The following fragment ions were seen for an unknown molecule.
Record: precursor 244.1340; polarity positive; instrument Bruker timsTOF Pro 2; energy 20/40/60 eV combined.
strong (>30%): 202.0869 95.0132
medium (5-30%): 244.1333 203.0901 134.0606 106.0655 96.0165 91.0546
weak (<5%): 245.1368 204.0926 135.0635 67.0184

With [M+H]+ as the ion type, we get M = 244.1340 - 1.0073 = 243.1267.
Even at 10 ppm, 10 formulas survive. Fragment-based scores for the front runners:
C12H18FNO3 -1.4 ppm, 46%
C7H19ClFN5O +2.1 ppm, 40%
C6H19FN5O2P +2.8 ppm, 50%
C15H17NO2 +3.3 ppm, 90%
C8H14FN7O +9.6 ppm, 11%
Selected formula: C15H17NO2 (error +3.3 ppm, RDBE 8).
Top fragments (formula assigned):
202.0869 C12H12NO2+, loss of propene (C3H6)
134.0606 C8H8NO+, loss of C7H10O
106.0655 C7H8N+, loss of C8H10O2
95.0132 C5H3O2+, loss of C10H15N
91.0546 C7H7+, loss of C8H11NO2; benzyl/tropylium
Substructure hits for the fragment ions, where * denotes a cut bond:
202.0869 *c1cccc(C)c1NC(=O)c1ccoc1
134.0606 *C(=O)Nc1c(*)cccc1C
106.0655 *Nc1c(*)cccc1C
95.0132 *C(=O)c1ccoc1
The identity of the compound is Cc1cccc(C(C)C)c1NC(=O)c1ccoc1, formula C15H17NO2.
